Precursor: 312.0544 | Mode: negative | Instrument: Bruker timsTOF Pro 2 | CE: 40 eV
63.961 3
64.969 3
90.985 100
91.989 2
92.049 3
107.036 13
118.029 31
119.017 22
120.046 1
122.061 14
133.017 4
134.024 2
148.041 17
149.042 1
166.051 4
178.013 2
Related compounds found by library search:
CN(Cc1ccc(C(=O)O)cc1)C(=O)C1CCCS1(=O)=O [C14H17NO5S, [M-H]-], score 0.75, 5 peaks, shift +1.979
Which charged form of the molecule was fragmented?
[M-H]-
Formula:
C13H15NO6S
Assign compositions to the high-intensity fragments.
119.017 C4H7O2S-, 118.029 C7H4NO-, 90.985 C2H3O2S-
Write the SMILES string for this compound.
COc1cc(NC(=O)C2CCCS2(=O)=O)ccc1C(=O)O
What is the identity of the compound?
4-(1,1-dioxo-1lambda6-thiolane-2-amido)-2-methoxybenzoic acid
